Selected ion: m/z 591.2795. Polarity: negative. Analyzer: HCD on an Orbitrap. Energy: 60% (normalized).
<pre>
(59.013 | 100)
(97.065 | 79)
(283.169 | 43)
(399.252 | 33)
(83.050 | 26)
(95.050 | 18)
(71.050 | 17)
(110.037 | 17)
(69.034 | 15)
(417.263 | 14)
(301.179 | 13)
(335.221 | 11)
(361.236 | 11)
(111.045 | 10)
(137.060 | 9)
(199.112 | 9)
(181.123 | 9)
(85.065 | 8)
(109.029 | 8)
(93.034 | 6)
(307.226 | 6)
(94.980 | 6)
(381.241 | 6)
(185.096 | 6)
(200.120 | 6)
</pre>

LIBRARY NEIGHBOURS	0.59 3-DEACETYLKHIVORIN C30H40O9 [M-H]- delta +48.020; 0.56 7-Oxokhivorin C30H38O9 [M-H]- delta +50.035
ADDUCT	[M+HCOO]-
CANDIDATE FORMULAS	C37H39ClN2 (+2.1 ppm), C24H35FN10O4 (-2.5 ppm), C30H42O9 (-2.9 ppm), C26H39ClN8O3 (-3.8 ppm); 143 CHNOPSFCl formulas within 5 ppm
FORMULA	C30H42O9
FRAGMENTS	399.252 C25H35O4-, 283.169 C19H23O2-, 97.065 C6H9O-, 83.050 C5H7O-, 59.013 C2H3O2-
RDBE	10
SMILES	CC(=O)OC1CC(OC(C)=O)C2(C)C(CC(O)C3(C)C2CCC2(C)C(C4=CC(=O)OC4O)CC4OC423)C1(C)C
